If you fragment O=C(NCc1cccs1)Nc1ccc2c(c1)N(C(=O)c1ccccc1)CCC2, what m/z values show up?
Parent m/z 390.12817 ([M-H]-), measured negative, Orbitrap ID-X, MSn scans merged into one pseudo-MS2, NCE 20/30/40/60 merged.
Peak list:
strong (>30%): 251.11887
medium (5-30%): 223.08769 144.04548 41.99836
weak (<5%): 249.10309 233.10786 223.12412 146.04859 102.03495
